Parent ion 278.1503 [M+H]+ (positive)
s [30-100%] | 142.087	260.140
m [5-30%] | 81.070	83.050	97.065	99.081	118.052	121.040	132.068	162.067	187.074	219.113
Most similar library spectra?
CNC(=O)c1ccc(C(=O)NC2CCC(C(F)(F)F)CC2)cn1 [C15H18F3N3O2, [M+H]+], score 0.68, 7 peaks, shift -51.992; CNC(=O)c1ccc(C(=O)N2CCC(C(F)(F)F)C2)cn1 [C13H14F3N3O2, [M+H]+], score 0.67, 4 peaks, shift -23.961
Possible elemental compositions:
C14H19N3O3 (+1.4 ppm), C12H24NO4P (-4.6 ppm), C8H20N7O2P (+5.1 ppm), C13H24ClNO3 (-5.2 ppm); 11 CHNOPSFCl formulas within 10 ppm
Top-ranked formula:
C14H19N3O3
Name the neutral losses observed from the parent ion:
H2O (water) to 260.140
Identified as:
N5-(4,4-dimethyloxolan-3-yl)-N2-methylpyridine-2,5-dicarboxamide
Structure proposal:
CNC(=O)c1ccc(C(=O)NC2COCC2(C)C)cn1
Instrument:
Bruker timsTOF Pro 2
Energy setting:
40 eV
CCS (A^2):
173.3
